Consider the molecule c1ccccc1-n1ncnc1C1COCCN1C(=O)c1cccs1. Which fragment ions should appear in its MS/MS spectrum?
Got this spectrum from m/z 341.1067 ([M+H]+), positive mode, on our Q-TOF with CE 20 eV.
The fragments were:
over 30%: 341.107 [C17H17N4O2S+]; 110.991 [C5H3OS+] | 5 to 30%: 256.054; 196.043 [C9H10NO2S+]; 146.072 [C8H8N3+] | up to 5%: 188.083 [C10H10N3O+]; 154.033 [C7H8NOS+]
Ion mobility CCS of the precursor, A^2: 174.2
